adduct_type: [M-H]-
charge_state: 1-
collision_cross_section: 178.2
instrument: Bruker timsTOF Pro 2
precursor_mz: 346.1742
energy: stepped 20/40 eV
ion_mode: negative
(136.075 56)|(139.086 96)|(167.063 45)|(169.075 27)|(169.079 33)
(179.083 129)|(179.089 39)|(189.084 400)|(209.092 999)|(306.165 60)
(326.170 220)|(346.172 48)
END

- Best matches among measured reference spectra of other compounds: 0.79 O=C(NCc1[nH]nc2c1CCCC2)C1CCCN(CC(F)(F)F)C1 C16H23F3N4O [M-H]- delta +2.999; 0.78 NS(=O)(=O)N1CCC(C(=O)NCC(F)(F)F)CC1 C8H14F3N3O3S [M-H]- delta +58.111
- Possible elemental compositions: C16H24F3N3O2 (-1.7 ppm), C13H25N5O6 (+2.9 ppm), C12H26N7O3P (-5.8 ppm), C18H31Cl2NO (+9.2 ppm); 36 CHNOPSFCl formulas within 10 ppm
- Which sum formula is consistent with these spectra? C16H24F3N3O2
- How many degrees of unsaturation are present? 5
- Can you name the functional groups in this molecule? lactam, urea, trifluoromethyl
- Candidate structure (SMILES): O=C1CC2(NC(=O)NC(C3CCCC3)C(F)(F)F)CCCCC2N1
